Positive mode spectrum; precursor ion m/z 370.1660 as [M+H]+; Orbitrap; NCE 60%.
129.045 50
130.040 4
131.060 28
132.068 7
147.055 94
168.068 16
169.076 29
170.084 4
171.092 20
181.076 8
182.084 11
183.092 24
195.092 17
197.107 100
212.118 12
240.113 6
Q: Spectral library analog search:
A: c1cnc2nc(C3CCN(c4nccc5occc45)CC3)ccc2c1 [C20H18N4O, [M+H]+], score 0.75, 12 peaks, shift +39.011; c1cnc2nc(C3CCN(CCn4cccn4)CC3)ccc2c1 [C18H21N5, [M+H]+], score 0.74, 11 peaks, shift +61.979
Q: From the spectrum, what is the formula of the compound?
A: C22H19N5O
Q: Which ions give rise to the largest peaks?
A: 197.107 C13H13N2+, 169.076 C11H9N2+, 129.045 C8H5N2+
Q: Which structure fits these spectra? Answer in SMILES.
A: c1nc2ccccc2nc1C(=O)N1CCC(c2ccc3cccnc3n2)CC1
